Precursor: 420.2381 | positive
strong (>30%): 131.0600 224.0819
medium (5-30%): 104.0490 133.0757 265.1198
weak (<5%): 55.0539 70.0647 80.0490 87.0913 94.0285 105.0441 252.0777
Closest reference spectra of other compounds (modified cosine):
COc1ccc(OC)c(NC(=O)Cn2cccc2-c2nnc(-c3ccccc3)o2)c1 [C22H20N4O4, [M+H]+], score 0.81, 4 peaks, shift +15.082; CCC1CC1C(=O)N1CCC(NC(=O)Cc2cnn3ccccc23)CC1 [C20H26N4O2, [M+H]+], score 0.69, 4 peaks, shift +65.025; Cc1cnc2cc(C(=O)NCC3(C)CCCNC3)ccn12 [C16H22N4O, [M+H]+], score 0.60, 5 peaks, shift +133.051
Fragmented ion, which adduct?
[M+H]+
Predicted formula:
C24H29N5O2
Precursor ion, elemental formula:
C24H30N5O2+
Give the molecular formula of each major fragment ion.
224.0819 C13H10N3O+, 133.0757 C8H9N2+, 131.0600 C8H7N2+
Assigned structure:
O=C(Cn1cccc1-c1nnc(-c2ccccc2)o1)N1CCN(C2CCCCC2)CC1
Compound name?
1-(4-CYCLOHEXYLPIPERAZIN-1-YL)-2-[2-(5-PHENYL-1,3,4-OXADIAZOL-2-YL)-1H-PYRROL-1-YL]ETHAN-1-ONE
Which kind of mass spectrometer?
Orbitrap ID-X
Which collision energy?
60% (normalized)
